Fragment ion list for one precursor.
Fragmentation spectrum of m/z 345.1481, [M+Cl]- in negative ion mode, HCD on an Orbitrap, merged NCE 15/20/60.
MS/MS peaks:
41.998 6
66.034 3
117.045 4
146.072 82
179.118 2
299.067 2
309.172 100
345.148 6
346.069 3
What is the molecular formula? C18H22N4O. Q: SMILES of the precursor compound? C(NC(=O)C(CC(C)C)n1cccc1)c1nc2ccccc2[nH]1.
